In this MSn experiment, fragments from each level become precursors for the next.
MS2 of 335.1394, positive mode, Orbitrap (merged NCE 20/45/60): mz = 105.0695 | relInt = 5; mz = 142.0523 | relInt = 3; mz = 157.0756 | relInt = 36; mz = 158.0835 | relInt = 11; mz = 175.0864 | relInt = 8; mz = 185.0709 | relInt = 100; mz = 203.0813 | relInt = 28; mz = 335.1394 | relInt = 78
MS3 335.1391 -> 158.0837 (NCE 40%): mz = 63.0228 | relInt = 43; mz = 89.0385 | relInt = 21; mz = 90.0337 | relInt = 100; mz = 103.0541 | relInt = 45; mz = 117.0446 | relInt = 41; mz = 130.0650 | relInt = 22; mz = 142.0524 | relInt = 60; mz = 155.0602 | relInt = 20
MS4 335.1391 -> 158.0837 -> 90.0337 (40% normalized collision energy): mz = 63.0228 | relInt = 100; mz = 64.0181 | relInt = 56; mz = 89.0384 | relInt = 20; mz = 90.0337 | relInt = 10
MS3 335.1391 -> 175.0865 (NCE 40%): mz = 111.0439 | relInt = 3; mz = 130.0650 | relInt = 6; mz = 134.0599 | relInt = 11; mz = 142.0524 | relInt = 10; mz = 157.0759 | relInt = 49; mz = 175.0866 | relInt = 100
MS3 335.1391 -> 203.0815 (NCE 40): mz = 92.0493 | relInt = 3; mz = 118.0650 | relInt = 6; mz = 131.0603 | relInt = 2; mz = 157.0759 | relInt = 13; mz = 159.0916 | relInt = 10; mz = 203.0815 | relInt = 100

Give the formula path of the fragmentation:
C20H19N2O3+ -(C10H9O3)-> C10H10N2+
C20H19N2O3+ -(C10H8O2)-> C10H11N2O+
C20H19N2O3+ -(C9H8O)-> C11H11N2O2+
ADDUCT	[M+H]+
FORMULA	C20H18N2O3
SMILES	Cc1ccc(C(=O)COC(=O)c2ccc3nc(C)c(C)nc3c2)cc1
